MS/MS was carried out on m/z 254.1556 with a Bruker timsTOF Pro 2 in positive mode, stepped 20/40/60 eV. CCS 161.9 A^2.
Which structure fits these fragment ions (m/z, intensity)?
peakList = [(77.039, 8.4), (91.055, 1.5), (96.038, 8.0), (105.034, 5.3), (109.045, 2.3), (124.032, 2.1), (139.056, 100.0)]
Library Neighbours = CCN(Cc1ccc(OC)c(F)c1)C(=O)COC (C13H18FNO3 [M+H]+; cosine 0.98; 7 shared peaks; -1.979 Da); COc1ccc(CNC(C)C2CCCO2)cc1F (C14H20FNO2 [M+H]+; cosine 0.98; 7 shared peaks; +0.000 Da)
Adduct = [M+H]+
Candidate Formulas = C14H20FNO2 (+2.0 ppm), C17H19NO (+6.6 ppm), C14H23NOS (-6.8 ppm), C7H17F2N7O (+8.1 ppm); 8 CHNOPSFCl formulas within 10 ppm
Formula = C14H20FNO2
Smiles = O(C)c1ccc(CNC2CCCCC2O)cc1F
